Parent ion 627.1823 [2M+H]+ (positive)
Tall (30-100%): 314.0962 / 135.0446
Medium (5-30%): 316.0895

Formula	C16H15N3O2S
Precursor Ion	C32H31N6O4S2+
Instrument	Bruker timsTOF Pro 2
Collision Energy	20/40/60 eV combined
Ccs	235.8
